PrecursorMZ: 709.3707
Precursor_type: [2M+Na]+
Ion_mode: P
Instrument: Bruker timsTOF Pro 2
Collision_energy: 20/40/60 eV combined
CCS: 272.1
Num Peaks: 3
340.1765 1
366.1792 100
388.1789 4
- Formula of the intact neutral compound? C19H25N3O3
- Fragment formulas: 366.1792 C19H25N3NaO3+
